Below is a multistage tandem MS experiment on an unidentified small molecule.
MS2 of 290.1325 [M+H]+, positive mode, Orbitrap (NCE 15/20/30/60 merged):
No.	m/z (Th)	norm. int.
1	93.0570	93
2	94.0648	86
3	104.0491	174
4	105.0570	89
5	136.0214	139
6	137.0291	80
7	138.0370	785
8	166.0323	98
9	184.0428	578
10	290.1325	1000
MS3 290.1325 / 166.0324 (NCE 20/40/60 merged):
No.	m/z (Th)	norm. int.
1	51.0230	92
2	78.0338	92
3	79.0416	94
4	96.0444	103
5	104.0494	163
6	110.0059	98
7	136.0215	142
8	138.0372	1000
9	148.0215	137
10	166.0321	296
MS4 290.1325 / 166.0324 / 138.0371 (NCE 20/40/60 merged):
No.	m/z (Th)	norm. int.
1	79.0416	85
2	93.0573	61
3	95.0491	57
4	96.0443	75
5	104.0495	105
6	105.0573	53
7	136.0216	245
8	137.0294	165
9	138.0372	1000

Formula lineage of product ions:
C15H20N3OS+, minus C7H12N2 gives C8H8NOS+, minus CO gives C7H8NS+
formula	C15H19N3OS
smiles	CCSc1cccnc1C(=O)N1CCC(C)(C#N)CC1
